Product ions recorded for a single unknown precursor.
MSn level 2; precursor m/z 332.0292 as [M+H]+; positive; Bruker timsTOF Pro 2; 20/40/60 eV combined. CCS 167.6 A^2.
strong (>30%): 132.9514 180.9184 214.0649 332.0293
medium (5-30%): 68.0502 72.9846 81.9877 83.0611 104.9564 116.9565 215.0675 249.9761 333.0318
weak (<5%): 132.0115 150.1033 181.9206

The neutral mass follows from [M+H]+ as 332.0292 - 1.0073 = 331.0219 Da.
Formula: C12H14ClN3O2S2, +1.0 ppm, RDBE 7 (one of 98 candidates at 10 ppm).
Peak-by-peak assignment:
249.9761 C8H9ClNO2S2+, loss of C4H6N2
214.0649 C8H12N3O2S+, loss of C4H3ClS
180.9184 C4H2ClO2S2+, loss of C8H13N3
116.9565 C4H2ClS+, loss of C8H13N3O2S
83.0611 C4H7N2+, loss of C8H8ClNO2S2
81.9877 C4H2S+, loss of C8H13ClN3O2S
68.0502 C4H6N+, loss of C8H9ClN2O2S2
This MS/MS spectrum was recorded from Cc1cnn(C2CCN(S(=O)(=O)c3sccc3Cl)C2)c1, which has the formula C12H14ClN3O2S2.
